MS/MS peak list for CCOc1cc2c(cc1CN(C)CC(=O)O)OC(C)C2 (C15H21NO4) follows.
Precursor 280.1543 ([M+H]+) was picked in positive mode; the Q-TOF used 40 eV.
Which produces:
147.081 = 100 | 91.054 = 47 | 163.076 = 46 | 191.108 = 27 | 119.085 = 26 | 105.070 = 18 | 119.049 = 15 | 163.112 = 14 | 135.081 = 13 | 121.065 = 13 | 117.071 = 10 | 93.071 = 10 | 103.054 = 10 | 149.096 = 9 | 133.065 = 8 | 107.085 = 7
Ion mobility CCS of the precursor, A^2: 164.9
